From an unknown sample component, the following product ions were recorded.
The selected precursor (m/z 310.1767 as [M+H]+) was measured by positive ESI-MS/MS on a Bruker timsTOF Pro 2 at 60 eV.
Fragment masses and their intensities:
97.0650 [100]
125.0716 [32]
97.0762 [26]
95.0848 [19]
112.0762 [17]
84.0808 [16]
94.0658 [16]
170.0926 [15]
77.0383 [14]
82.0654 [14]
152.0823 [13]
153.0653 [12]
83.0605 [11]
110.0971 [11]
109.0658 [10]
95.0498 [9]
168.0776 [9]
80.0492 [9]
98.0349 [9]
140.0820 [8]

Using [M+H]+, the arithmetic 310.1767 - 1.0073 gives 309.1694 Da for M.
Searched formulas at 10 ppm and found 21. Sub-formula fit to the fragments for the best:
C15H23N3O4 +1.8 ppm, 100%
C13H25F2N3OS +2.5 ppm, 90%
C9H24N7O3P +5.2 ppm, 90%
C13H20FN7O -6.2 ppm, 100%
C13H22F3N3O2 +9.7 ppm, 90%
Tie-break: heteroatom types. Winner C15H23N3O4 (+1.8 ppm, RDBE 6); runner-up C13H20FN7O needs more element kinds.
Here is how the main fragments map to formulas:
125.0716 C6H9N2O+, loss of C9H15NO3
112.0762 C6H10NO+, loss of C9H14N2O3
97.0762 C5H9N2+, loss of C10H15NO4
97.0650 C6H9O+, loss of C9H15N3O3
95.0848 C7H11+, loss of C8H13N3O4
Which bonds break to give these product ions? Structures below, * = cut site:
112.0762 *C(=O)N1CCC(*)CC1
Note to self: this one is CC1OC(C)C(C(=O)N2CCC(c3n[nH]c(=O)o3)CC2)C1C, C15H23N3O4.
